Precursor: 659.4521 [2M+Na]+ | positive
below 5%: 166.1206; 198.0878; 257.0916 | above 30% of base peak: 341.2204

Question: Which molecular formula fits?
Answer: C19H30N2O2
Question: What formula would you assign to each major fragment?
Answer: 341.2204 C19H30N2NaO2+; 166.1206 C8H17NNaO+
Question: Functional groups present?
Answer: alcohol, urea, benzene ring, piperidine
Question: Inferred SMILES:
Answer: CCC1(CO)CCN(C(=O)NCCc2c(C)cccc2C)CC1
Question: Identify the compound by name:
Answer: N-[2-(2,6-dimethylphenyl)ethyl]-4-ethyl-4-(hydroxymethyl)piperidine-1-carboxamide
Question: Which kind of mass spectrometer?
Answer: Bruker timsTOF Pro 2
Question: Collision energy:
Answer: 60 eV
Question: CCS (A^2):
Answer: 251.7
